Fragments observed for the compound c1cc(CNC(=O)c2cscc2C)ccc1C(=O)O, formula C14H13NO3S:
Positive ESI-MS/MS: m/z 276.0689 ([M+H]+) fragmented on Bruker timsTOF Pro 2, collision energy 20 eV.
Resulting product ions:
strong (>30%): 135.0446 [C8H7O2+] 276.0693 [C14H14NO3S+]
medium (5-30%): 125.0060 [C6H5OS+] 99.0267 [C5H7S+] 107.0494 [C7H7O+]
weak (<5%): 258.0580 [C14H12NO2S+] 124.0225 [C6H6NS+]
